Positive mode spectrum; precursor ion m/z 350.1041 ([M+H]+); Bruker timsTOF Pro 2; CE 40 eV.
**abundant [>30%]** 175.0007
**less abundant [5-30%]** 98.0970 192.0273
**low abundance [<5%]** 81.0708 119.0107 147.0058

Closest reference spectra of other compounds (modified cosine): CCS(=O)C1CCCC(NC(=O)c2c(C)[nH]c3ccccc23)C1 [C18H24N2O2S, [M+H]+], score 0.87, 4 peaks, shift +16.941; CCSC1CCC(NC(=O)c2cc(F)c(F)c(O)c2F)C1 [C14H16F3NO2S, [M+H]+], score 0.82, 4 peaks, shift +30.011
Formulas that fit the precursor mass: C15H18F3NO3S (+2.5 ppm), C12H17ClF5N3O (-3.5 ppm), C11H17F2N7S2 (+3.8 ppm), C17H19NO5S (-4.5 ppm); 90 CHNOPSFCl formulas within 10 ppm
What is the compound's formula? C15H18F3NO3S
Identify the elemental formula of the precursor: C15H19F3NO3S+
Candidate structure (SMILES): CCS(=O)C1CCCCC1NC(=O)c1cc(F)c(F)c(O)c1F
